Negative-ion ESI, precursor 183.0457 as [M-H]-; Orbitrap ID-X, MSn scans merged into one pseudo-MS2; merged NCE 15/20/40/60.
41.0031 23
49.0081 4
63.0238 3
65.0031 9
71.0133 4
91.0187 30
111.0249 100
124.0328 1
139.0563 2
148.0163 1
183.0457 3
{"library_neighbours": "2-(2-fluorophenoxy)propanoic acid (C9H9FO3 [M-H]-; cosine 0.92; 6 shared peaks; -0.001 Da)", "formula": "C9H9FO3", "precursor_ion": "C9H8FO3-", "smiles": "C(C)(Oc1cccc(F)c1)C(=O)O", "name": "2-(3-fluorophenoxy)propanoic acid"}
